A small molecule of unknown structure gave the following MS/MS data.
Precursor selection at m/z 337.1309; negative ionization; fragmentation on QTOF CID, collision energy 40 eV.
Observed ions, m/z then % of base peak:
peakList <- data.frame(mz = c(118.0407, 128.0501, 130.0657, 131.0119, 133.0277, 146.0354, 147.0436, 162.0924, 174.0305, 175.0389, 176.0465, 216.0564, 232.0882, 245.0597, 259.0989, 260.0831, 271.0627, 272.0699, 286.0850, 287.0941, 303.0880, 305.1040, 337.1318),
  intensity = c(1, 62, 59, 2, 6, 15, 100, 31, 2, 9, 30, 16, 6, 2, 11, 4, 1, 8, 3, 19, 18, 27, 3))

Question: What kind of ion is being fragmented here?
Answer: [M-H]-
Question: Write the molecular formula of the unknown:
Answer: C18H18N4O3
Question: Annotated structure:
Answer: COC1Cc2ccccc2N(C(=O)c2cnc3c(cnn3C)c2O)C1
Question: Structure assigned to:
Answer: 5-(3-methoxy-1,2,3,4-tetrahydroquinoline-1-carbonyl)-1-methyl-1H-pyrazolo[3,4-b]pyridin-4-ol
